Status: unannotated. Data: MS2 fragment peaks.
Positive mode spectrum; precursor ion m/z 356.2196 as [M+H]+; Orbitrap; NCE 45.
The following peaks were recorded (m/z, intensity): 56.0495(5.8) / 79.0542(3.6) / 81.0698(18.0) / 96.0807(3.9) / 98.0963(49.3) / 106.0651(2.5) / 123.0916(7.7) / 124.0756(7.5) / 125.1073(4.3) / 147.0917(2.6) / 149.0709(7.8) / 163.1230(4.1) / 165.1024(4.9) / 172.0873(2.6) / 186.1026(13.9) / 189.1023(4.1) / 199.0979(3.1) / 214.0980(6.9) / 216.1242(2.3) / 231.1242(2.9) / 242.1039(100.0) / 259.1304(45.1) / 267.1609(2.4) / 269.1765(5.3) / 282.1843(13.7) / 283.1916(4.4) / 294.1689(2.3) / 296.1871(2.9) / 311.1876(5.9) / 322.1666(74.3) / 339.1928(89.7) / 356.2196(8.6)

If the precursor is [M+H]+, then M = 356.2196 - 1.0073 = 355.2123 Da.
18 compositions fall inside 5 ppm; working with C18H25N7O (+0.7 ppm; RDBE 10).
Which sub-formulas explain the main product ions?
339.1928 C18H23N6O+, loss of ammonia (H3N)
322.1666 C18H20N5O+, loss of H6N2
259.1304 C12H15N6O+, loss of C6H11N
242.1039 C12H12N5O+, loss of C6H14N2
123.0916 C7H11N2+, loss of C11H15N5O
98.0963 C6H12N+, loss of C12H14N6O
96.0807 C6H10N+, loss of C12H16N6O
81.0698 C6H9+, loss of C12H17N7O
56.0495 C3H6N+, loss of C15H20N6O
Which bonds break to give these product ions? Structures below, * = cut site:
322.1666 *C(=O)c1nnc(NC2CCCCC2*)cc1Nc1ccc(C)c(C)n1
259.1304 *Nc1cc(Nc2ccc(C)c(C)n2)c(C(N)=O)nn1
242.1039 *c1cc(Nc2ccc(C)c(C)n2)c(C(N)=O)nn1
123.0916 *Nc1ccc(C)c(C)n1
Classification: Carboxylic acids and derivatives / Carboxylic acid derivatives
Hence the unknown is Cc1ccc(Nc2cc(NC3CCCCC3N)nnc2C(N)=O)nc1C, corresponding to C18H25N7O.
